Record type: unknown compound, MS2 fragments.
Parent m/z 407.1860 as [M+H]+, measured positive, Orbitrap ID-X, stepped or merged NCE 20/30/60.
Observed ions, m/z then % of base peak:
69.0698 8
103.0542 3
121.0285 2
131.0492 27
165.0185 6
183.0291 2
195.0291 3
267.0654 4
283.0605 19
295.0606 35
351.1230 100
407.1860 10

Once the [M+H]+ adduct is accounted for, M = 407.1860 - 1.0073 = 406.1787 Da.
Neutral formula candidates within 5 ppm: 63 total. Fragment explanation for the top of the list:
C25H26O5 +1.7 ppm, 100%
C23H28F2O2S +2.3 ppm, 100%
C15H24F2N6O5 +2.7 ppm, 100%
Tie-break: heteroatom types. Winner C25H26O5 (+1.7 ppm, RDBE 13); runner-up C23H28F2O2S needs more element kinds.
Interpreting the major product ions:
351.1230 C21H19O5+, loss of butene (C4H8)
295.0606 C17H11O5+, loss of C8H16
283.0605 C16H11O5+, loss of C9H16
267.0654 C16H11O4+, loss of C9H16O
69.0698 C5H9+, loss of C20H18O5; prenyl cation
Predicted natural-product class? Shikimates and Phenylpropanoids > Isoflavonoids
Occurrence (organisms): Lupinus luteus, Ulex parviflorus, Ulex airensis, Erythrina vogelii and 1 more
Confirmed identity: isolupalbigenin, C25H26O5, CC(C)=CCc1cc(-c2coc3c(CC=C(C)C)c(O)cc(O)c3c2=O)ccc1O
